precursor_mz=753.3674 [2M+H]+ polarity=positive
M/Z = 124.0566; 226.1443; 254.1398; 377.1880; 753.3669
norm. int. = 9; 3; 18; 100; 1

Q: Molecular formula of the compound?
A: C20H25FN2O4
Q: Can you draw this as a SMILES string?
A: O=C(C1CC(=O)N(c2ccc(F)cc2)C1)N1CCOCC2(CCOCC2)C1
Q: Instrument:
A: Bruker timsTOF Pro 2
Q: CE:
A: stepped 20/40/60 eV
Q: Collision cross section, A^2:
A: 264.7
